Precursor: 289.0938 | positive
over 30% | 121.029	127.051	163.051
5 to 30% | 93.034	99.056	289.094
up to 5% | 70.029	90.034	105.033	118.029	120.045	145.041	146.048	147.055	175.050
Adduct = [M+H]+
Formula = C13H12N4O4
Fragments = 163.051 C8H7N2O2+, 127.051 C5H7N2O2+, 99.056 C4H7N2O+, 93.034 C6H5O+, 70.029 C3H4NO+
Groups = amide; imide; urea; benzene ring
Smiles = O=C(COc1ccc(-c2nnco2)cc1)N1CCNC1=O
Name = 1-{2-[4-(1,3,4-oxadiazol-2-yl)phenoxy]acetyl}imidazolidin-2-one
Instrument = Bruker timsTOF Pro 2
Collision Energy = stepped 20/40/60 eV
Ccs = 169.2
